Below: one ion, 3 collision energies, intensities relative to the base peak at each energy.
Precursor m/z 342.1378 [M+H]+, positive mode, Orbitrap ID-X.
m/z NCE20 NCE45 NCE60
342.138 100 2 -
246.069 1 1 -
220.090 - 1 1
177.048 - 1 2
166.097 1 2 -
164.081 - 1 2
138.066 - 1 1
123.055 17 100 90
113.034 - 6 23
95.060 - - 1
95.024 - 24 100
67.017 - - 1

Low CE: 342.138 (C17H20N5OS+) most intense. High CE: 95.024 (C4H3N2O+) most intense.
Fragments: 123.055 C6H7N2O+; 95.024 C4H3N2O+
Formula: C17H19N5OS
Smiles: CCn1nccc1C(=O)N1CCN(c2nc3ccccc3s2)CC1
